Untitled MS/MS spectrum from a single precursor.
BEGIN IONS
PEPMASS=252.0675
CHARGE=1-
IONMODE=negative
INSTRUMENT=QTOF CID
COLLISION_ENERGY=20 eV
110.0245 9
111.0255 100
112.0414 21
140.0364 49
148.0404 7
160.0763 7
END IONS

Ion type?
[M-H]-
Elemental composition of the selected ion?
C12H11FNO4-
Identify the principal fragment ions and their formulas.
160.0763 C10H10NO-; 148.0404 C8H6NO2-; 111.0255 C6H4FO-; 110.0245 C5H4NO2-
From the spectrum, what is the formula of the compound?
C12H12FNO4
Unsaturation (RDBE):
7
Resolved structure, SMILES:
O=C(COc1ccccc1F)NC1(C(=O)O)CC1
